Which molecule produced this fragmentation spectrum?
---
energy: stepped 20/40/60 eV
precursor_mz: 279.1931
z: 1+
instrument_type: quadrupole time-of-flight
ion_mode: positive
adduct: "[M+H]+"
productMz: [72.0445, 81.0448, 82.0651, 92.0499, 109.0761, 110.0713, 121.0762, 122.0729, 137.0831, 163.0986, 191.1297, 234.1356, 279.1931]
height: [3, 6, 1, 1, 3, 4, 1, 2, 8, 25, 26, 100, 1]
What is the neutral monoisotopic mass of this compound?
278.1855
What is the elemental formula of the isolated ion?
C13H23N6O+
Determine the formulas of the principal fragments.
234.1356 C11H16N5O+; 191.1297 C10H15N4+; 163.0986 C8H11N4+; 137.0831 C6H9N4+; 110.0713 C5H8N3+; 81.0448 C4H5N2+; 72.0445 C3H6NO+
Calculated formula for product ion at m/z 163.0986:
C8H11N4+
Parent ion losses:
C2H7N (dimethylamine or ethylamine) to 234.1356
Q: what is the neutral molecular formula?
C13H22N6O
Degrees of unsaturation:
6
Which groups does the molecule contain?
aniline nitrogen, urea, piperidine
Top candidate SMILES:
Cc1nnc(N2CCCC(NC(=O)N(C)C)C2)nc1C
Name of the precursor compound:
1-[1-(5,6-dimethyl-1,2,4-triazin-3-yl)piperidin-3-yl]-3,3-dimethylurea
